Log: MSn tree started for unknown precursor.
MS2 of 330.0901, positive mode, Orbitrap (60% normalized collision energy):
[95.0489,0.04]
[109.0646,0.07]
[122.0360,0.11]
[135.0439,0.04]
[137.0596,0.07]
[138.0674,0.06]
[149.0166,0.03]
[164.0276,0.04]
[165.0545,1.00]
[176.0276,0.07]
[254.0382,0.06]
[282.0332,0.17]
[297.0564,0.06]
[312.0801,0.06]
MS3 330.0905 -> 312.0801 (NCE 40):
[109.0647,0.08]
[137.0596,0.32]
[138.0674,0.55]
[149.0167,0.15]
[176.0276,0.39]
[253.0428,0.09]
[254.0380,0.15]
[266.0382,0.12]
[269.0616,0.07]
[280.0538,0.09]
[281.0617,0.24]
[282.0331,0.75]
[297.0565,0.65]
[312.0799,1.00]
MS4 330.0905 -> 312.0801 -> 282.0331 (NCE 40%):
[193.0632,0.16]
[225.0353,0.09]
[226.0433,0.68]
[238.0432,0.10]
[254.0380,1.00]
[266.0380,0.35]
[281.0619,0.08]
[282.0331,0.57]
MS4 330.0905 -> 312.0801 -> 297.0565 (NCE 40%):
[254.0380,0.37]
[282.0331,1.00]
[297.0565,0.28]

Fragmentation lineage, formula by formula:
C16H16N3O3S+ -(H2O)-> C16H14N3O2S+ -(C2H6)-> C14H8N3O2S+
C16H16N3O3S+ -(H2O)-> C16H14N3O2S+ -(CH3)-> C15H11N3O2S+
ADDUCT	[M+H]+
FORMULA	C16H15N3O3S
SMILES	COc1ccc(C(=O)Nc2c(C)ccc3nsnc23)c(OC)c1
